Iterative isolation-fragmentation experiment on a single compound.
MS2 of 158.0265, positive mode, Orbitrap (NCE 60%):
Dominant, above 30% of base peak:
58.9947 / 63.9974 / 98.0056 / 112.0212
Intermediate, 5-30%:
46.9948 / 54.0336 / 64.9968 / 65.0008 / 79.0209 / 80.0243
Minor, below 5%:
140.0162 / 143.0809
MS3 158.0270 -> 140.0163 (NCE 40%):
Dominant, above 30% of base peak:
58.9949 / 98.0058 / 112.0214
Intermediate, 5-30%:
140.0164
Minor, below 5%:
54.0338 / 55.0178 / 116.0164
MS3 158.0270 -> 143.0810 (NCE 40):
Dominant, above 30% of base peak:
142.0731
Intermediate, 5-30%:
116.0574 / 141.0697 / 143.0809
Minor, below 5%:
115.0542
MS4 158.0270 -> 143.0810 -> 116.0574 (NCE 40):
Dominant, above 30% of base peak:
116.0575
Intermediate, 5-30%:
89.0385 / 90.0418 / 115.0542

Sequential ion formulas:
C6H8NO2S+ -(H2O)-> C6H6NOS+
What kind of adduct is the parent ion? [M+H]+. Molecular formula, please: C6H7NO2S. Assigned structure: O=C(O)CCc1nccs1. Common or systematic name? 3-(2-Thiazolyl)propionic acid.
